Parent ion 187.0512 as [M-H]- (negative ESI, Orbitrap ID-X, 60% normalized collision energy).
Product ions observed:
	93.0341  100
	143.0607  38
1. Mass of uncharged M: 188.0586
2. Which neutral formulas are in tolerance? C10H8N2O2 (-0.5 ppm), C7H12ClF3 (+2.7 ppm), C5H9ClN6 (+4.0 ppm)
3. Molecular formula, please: C10H8N2O2
4. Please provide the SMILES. Cc1cc2nccnc2cc1C(=O)O
